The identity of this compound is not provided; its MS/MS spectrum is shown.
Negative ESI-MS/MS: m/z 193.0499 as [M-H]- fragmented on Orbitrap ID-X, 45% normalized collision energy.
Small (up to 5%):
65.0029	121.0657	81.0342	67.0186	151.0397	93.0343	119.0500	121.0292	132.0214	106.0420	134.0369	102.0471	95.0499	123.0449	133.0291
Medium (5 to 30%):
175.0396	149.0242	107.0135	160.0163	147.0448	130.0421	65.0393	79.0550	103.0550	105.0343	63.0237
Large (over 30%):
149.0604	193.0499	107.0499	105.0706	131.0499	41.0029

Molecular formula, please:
C10H10O4
Top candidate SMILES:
CC1Cc2cc(O)cc(O)c2C(=O)O1
Title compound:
6-Hydroxymellein
Known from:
Lachnum papyraceum, Aspergillus terreus
